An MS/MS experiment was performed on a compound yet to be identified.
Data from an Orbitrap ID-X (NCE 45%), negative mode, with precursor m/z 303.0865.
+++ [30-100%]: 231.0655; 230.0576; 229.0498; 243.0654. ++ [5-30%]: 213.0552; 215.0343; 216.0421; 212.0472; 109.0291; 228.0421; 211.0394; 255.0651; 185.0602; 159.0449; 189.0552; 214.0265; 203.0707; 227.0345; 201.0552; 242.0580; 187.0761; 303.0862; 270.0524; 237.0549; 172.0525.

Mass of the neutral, [M-H]- basis: 303.0865 + 1.0073 = 304.0938 Da
25 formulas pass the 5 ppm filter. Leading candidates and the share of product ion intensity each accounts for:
C10H17N4O5P +0.4 ppm, 98%
C8H19F2N4O2PS +1.1 ppm, 95%
C9H13FN6O5 +2.1 ppm, 95%
C16H16O6 -3.0 ppm, 99%
Formula C16H16O6 matches the most product ion signal (-3.0 ppm, 9 rings plus double bonds).
Major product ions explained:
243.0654 C14H11O4-, loss of C2H4O2
231.0655 C13H11O4-, loss of C3H4O2
230.0576 C13H10O4-, loss of C3H5O2
229.0498 C13H9O4-, loss of C3H6O2
216.0421 C12H8O4-, loss of C4H7O2
215.0343 C12H7O4-, loss of C4H8O2
213.0552 C13H9O3-, loss of C3H6O3
212.0472 C13H8O3-, loss of C3H7O3
109.0291 C6H5O2-, loss of C10H10O4
These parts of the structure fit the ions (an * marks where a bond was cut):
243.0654 *COc1cc(O)ccc1-c1cc(O)c(O)cc1C*
216.0421 *Oc1cc(O)ccc1-c1cc(O)c(O)cc1*
215.0343 *Oc1cc(O)ccc1-c1cc(O)c(O)cc1*
213.0552 *Cc1cc(O)c(O)cc1-c1ccc(O)cc1*
The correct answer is (R)-7-(Hydroxymethyl)-7,8-dihydro-6H-dibenzo[b,d]oxocine-3,7,10,11-tetraol, C16H16O6, SMILES OCC1(O)COc2cc(O)ccc2-c2cc(O)c(O)cc2C1.
Natural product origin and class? Shikimates and Phenylpropanoids / Isoflavonoids
